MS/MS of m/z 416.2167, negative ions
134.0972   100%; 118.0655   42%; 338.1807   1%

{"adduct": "[M+HCOO]-", "formula": "C19H28F3N3O", "precursor_ion": "C20H29F3N3O3-", "smiles": "CC(C)C(C(=O)NCCC1CCN(CC(F)(F)F)CC1)c1cccnc1", "name": "3-methyl-2-(pyridin-3-yl)-N-{2-[1-(2,2,2-trifluoroethyl)piperidin-4-yl]ethyl}butanamide", "instrument": "Bruker timsTOF Pro 2", "collision_energy": "40 eV", "ccs": "197.4"}
